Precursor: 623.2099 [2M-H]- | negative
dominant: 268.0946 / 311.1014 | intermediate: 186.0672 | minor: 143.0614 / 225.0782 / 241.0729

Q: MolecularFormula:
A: C13H12N8O2
Q: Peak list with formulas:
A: 311.1014 C13H11N8O2-, 268.0946 C12H10N7O-, 186.0672 C10H8N3O-
Q: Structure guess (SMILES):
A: NC(=O)c1cc(C(=O)NCc2nnn[nH]2)nn1-c1ccccc1
Q: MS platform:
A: Bruker timsTOF Pro 2
Q: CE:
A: 20/40/60 eV combined
Q: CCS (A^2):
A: 242.3
